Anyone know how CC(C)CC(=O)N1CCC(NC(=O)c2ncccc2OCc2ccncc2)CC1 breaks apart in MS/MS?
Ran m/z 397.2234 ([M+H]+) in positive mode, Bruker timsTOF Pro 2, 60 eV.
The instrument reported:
mz,intensity,formula
185.0721,100,C11H9N2O+
92.0505,59,C6H6N+
93.0579,56,C6H7N+
157.0770,49,C10H9N2+
213.0665,25,C12H9N2O2+
187.0879,25,C11H11N2O+
156.0691,25,C10H8N2+
184.0640,23,C11H8N2O+
130.0662,20,
84.0814,19,C5H10N+
82.0656,6,C5H8N+
122.0249,6,C6H4NO2+
